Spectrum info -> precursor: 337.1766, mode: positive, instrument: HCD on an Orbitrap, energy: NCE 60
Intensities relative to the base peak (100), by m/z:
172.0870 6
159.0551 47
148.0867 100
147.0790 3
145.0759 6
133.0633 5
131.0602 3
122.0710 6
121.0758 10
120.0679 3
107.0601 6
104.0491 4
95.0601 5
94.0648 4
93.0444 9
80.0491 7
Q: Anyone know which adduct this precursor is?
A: [M+H]+
Q: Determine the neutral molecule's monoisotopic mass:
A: 336.1699
Q: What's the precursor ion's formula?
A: C18H21N6O+
Q: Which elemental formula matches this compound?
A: C18H20N6O
Q: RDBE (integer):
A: 12
Q: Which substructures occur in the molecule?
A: amide, aniline nitrogen, benzene ring, pyrazole
Q: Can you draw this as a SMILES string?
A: Cc1ccc(N2CC(N(C)C(=O)c3nn(C)c4ccccc34)C2)nn1
Q: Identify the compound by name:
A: N,1-dimethyl-N-[1-(6-methylpyridazin-3-yl)azetidin-3-yl]-1H-indazole-3-carboxamide
